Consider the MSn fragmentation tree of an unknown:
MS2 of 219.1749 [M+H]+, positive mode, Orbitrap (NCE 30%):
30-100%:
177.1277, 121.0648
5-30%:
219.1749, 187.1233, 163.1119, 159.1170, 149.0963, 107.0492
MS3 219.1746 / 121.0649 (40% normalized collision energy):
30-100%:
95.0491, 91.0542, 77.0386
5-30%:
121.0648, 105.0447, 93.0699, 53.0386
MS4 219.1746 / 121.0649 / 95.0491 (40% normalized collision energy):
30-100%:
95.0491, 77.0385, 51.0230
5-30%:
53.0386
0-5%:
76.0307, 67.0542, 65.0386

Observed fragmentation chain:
C15H23O+, minus C7H14 gives C8H9O+, minus C2H2 gives C6H7O+
Anyone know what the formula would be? C15H22O
Molecular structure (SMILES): CC1CCCC2=CC(=O)C3C(C3(C)C)C21C
Compound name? Aristolone
Known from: Laurencia similis, Cyperus rotundus, Axinyssa isabela, among others
